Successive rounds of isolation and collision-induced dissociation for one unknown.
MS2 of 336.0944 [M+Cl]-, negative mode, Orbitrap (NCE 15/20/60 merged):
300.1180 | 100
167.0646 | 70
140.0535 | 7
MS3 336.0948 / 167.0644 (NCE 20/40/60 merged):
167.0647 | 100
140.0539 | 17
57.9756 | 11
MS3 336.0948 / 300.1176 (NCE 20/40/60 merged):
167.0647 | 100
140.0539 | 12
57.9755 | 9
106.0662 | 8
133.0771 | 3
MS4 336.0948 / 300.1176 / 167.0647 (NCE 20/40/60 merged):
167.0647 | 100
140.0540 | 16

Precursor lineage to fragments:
C16H19ClN3OS-, minus C8H8ClNO gives C8H11N2S-
C16H19ClN3OS-, minus ClH gives C16H18N3OS-, minus C8H7NO gives C8H11N2S-
Question: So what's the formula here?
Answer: C16H19N3OS
Question: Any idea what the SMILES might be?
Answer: Cc1ccc(NC(=O)Nc2nc3c(s2)CC(C)CC3)cc1
